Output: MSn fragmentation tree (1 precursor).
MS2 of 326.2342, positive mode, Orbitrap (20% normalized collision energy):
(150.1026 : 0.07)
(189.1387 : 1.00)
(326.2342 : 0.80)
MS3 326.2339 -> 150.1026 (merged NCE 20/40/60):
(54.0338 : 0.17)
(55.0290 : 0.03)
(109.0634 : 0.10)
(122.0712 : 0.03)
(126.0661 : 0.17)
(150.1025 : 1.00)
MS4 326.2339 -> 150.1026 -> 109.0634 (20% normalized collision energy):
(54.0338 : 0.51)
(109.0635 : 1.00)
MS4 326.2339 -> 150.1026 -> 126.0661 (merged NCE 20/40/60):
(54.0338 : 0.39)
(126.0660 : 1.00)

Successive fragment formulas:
C19H28N5+ -(C11H16N2)-> C8H12N3+ -(C3H5)-> C5H7N3+
How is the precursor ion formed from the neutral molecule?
[M+H]+
Best-fit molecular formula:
C19H27N5
Best-matching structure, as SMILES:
Cc1ccccc1N1CCN(CCc2nnc3n2CCCC3)CC1
Title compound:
Dapiprazole
